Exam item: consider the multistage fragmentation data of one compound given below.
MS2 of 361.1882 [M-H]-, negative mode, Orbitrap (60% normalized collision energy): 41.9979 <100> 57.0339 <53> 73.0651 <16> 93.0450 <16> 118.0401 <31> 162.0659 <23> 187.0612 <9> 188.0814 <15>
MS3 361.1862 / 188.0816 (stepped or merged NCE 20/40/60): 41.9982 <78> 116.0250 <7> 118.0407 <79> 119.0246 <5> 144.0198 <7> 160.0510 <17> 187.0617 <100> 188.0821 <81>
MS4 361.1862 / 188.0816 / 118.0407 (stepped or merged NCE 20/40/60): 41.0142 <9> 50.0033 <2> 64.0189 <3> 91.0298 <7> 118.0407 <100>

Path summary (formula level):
C18H25N4O4-, minus C8H15NO3 gives C10H10N3O-, minus C4H6O gives C6H4N3-
Question: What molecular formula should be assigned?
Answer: C18H26N4O4
Question: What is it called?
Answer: tert-butyl 3-[2-(2-methylpropanamido)pyridine-3-amido]azetidine-1-carboxylate
Question: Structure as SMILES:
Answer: CC(C)C(=O)Nc1ncccc1C(=O)NC1CN(C(=O)OC(C)(C)C)C1
